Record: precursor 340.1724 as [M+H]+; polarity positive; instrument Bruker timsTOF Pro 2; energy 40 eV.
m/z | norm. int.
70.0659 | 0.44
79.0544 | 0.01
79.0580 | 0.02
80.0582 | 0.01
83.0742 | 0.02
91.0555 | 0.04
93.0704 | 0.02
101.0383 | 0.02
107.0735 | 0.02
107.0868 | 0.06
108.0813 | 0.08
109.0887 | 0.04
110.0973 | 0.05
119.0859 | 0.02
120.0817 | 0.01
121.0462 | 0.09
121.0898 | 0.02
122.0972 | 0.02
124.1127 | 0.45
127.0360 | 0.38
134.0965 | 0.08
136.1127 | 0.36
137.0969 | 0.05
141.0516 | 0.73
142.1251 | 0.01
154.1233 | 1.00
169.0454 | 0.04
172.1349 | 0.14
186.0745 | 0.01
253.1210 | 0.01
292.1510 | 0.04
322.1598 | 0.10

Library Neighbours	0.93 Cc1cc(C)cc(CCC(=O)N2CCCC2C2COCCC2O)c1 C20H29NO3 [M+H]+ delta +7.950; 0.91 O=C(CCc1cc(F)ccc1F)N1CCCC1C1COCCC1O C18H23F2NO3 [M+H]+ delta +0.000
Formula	C18H23F2NO3
Diagnostic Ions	70.0659 = pyrrolinium (proline/pyrrolidine immonium)
Smiles	N1(C(=O)CCc2ccc(F)cc2F)CCCC1C1COCCC1O
Name	3-(2,4-difluorophenyl)-1-[2-(4-hydroxyoxan-3-yl)pyrrolidin-1-yl]propan-1-one
